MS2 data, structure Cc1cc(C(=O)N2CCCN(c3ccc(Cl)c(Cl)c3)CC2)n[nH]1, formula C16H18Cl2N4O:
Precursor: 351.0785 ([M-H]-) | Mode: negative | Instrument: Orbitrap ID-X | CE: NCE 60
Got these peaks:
strong (>30%): 185.988 81.045 66.034 41.998
medium (5-30%): 183.973 159.973
weak (<5%): 150.067
